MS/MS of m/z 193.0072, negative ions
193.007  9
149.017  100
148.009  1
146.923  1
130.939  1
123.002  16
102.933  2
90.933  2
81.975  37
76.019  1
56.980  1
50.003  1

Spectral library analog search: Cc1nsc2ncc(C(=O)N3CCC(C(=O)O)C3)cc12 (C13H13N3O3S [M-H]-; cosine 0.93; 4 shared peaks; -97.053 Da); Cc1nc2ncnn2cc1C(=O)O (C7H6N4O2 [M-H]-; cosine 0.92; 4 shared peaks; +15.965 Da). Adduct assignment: [M-H]-. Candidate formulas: C6H8FO4P (+0.3 ppm), C7H8ClFO3 (-0.6 ppm), C8H6N2O2S (-2.7 ppm), C5H4F2N2O4 (+2.9 ppm). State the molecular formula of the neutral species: C8H6N2O2S. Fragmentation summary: 149.017 C7H5N2S-. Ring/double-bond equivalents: 7. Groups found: carboxylic acid, pyridine. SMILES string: Cc1nsc2ncc(C(=O)O)cc12. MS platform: Orbitrap ID-X. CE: merged NCE 20/30/60.
